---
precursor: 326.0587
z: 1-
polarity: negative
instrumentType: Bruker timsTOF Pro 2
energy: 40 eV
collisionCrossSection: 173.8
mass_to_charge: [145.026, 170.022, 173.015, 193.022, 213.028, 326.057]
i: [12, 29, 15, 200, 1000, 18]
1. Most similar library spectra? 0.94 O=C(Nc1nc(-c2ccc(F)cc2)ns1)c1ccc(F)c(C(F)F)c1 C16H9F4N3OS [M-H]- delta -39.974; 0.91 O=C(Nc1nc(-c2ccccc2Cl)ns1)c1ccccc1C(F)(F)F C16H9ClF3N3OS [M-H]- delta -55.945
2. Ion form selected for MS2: [M-H]-
3. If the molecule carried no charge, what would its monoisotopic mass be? 327.0653
4. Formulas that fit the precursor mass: C18H14ClNO3 (-0.7 ppm), C10H18ClN3O5S (+1.2 ppm), C14H12F3N3OS (+2.0 ppm), C15H13F3NO2P (+7.3 ppm), C12H16ClF2NO5 (-7.7 ppm); 77 CHNOPSFCl formulas within 10 ppm
5. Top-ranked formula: C14H12F3N3OS
6. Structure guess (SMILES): CC1(c2nsc(NC(=O)c3ccc(C(F)F)c(F)c3)n2)CC1
7. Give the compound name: 4-(difluoromethyl)-3-fluoro-N-[3-(1-methylcyclopropyl)-1,2,4-thiadiazol-5-yl]benzamide
